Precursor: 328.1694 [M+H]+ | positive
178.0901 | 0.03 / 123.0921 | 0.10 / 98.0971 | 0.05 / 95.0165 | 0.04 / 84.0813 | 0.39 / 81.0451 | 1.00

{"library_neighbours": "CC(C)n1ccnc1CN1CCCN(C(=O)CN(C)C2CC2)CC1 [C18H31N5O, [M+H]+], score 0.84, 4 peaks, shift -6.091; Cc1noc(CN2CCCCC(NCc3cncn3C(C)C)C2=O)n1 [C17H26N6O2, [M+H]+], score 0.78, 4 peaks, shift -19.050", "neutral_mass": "327.1617", "formula": "C15H25N3O3S", "diagnostic_ions": "84.0813 = tetrahydropyridinium (piperidine type)", "smiles": "CC(C)n1ccc(CC(=O)N2CCCCC2CS(C)(=O)=O)n1", "name": "1-[2-(methanesulfonylmethyl)piperidin-1-yl]-2-[1-(propan-2-yl)-1H-pyrazol-3-yl]ethan-1-one", "instrument": "Bruker timsTOF Pro 2", "collision_energy": "60 eV", "ccs": "174.5"}
